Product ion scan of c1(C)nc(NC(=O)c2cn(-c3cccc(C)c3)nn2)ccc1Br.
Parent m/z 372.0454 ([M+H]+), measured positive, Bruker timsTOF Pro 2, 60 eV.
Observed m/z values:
91.054 24 C7H7+
106.065 30
107.073 100
120.081 40
130.065 30
142.949 19
146.084 14
169.960 19 C6H5BrN+
CCS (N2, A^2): 183.2
